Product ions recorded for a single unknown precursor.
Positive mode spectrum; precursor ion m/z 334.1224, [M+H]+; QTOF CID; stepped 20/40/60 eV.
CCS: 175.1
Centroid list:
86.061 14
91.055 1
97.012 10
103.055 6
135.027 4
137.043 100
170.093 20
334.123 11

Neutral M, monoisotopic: 333.1147. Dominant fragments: 170.093 C7H12N3O2+; 137.043 C8H9S+; 135.027 C8H7S+; 97.012 C5H5S+; 86.061 C4H8NO+. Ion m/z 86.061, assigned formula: C4H8NO+. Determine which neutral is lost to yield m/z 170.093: C9H8OS. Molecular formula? C16H19N3O3S. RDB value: 9. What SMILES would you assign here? Cc1noc(C2CC(O)CN2C(=O)C2CCCc3sccc32)n1.
